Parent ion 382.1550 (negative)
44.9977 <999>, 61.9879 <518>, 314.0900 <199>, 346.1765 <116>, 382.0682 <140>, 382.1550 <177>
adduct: [M+Cl]-
candidate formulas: C21H24F3N (-1.4 ppm), C18H25N3O4 (+3.1 ppm), C18H25F4NO (-4.7 ppm); 18 CHNOPSFCl formulas within 5 ppm
formula: C18H25N3O4
fragments: 346.1765 C18H24N3O4-
neutral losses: ClH (hydrogen chloride) to 346.1765
smiles: NC(=O)C1(O)CCN(C(=O)c2ccnc(OC3CCCCC3)c2)CC1
instrument: Orbitrap ID-X
collision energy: NCE 20
